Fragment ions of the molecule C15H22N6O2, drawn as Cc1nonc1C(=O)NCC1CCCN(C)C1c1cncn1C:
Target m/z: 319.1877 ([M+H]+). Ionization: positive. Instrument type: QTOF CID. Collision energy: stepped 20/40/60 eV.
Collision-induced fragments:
strong (>30%): 110.097 204.113 235.156 262.167 319.188
medium (5-30%): 83.061 95.062 123.092 135.090 161.108 192.150 231.124 237.135 278.162
